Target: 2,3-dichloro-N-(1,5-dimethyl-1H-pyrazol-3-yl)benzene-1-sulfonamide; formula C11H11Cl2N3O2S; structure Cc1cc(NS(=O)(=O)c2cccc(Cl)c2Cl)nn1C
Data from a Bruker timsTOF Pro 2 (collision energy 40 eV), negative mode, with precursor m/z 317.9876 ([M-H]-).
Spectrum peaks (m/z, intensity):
106.0439 9
140.9957 7
144.9628 13
160.9544 34
173.0262 49
239.0015 100
240.9853 24
Collision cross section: 259.3
